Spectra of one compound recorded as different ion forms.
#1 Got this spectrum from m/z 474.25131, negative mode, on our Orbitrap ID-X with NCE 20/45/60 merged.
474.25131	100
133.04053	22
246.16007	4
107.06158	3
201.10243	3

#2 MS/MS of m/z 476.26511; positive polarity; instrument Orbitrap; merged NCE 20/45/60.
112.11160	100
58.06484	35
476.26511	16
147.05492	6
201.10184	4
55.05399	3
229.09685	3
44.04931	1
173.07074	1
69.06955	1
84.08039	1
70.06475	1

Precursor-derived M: 475.2586 from 474.25131 as [M-H]-, 475.2578 from 476.26511 as [M+H]+.
1. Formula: C27H33N5O3
2. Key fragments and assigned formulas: from the [M-H]- precursor, 246.16007 C14H20N3O-, 133.04053 C7H5N2O-, 107.06158 C6H7N2-
3. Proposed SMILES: O=C(CN1CCCCCC1)Nc1cccc(NC(=O)C2CCN(c3nc4ccccc4o3)CC2)c1
